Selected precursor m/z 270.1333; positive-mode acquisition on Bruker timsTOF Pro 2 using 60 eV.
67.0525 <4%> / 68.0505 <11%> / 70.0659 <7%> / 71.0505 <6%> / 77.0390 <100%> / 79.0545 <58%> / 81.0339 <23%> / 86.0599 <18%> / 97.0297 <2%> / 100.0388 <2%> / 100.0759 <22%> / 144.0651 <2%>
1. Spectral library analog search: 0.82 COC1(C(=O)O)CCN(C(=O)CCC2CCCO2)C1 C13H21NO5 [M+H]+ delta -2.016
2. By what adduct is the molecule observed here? [M+H]+
3. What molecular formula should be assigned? C13H19NO5
4. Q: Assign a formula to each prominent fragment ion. 81.0339 C5H5O+; 79.0545 C6H7+; 77.0390 C6H5+
5. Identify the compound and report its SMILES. COC1(C(=O)O)CCN(C(=O)C2CC3CCC2O3)C1
